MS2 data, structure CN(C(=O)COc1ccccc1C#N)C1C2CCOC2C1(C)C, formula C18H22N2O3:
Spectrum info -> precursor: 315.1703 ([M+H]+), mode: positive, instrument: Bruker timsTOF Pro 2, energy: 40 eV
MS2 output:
(125.097, 100) (C8H13O+) / (97.065, 50) (C6H9O+) / (107.086, 43) (C8H11+) / (91.055, 30) (C7H7+) / (79.054, 25) (C6H7+) / (83.049, 24) (C5H7O+) / (95.086, 22) (C7H11+) / (132.045, 20) (C8H6NO+) / (105.070, 12) (C8H9+) / (120.045, 8) (C7H6NO+) / (97.102, 6) (C7H13+) / (83.085, 6) (C6H11+) / (81.070, 5) (C6H9+) / (77.038, 5) (C6H5+) / (191.082, 4) (C10H11N2O2+) / (69.070, 3) (C5H9+) / (93.071, 3) (C7H9+) / (104.050, 3) (C7H6N+)
